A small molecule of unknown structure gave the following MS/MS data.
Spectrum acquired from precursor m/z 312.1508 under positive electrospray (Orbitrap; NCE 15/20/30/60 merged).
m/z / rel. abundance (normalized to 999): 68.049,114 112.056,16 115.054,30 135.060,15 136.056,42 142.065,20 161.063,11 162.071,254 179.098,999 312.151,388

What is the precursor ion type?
[M+H]+
What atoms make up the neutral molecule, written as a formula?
C18H18FN3O
What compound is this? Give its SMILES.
Cc1cccc(NC(=O)N(C2=NCCC2)c2cccc(F)c2)c1
